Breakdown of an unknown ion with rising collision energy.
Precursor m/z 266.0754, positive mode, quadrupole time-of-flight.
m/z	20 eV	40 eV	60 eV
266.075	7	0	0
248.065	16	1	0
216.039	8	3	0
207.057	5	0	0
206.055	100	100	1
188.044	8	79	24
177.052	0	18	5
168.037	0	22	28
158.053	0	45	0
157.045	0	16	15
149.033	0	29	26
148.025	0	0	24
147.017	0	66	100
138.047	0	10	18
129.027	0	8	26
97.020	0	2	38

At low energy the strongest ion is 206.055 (C7H7F3N3O+), but at high energy 147.017 (C5H2F3N2+) outgrows it.
{"adduct": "[M+H]+", "fragments": "248.065 C9H9F3N3O2+, 206.055 C7H7F3N3O+, 188.044 C7H5F3N3+, 168.037 C7H4F2N3+, 149.033 C5H4F3N2+, 148.025 C5H3F3N2+, 147.017 C5H2F3N2+", "formula": "C9H10F3N3O3", "smiles": "COC(=O)C(CO)Nc1nccc(C(F)(F)F)n1"}
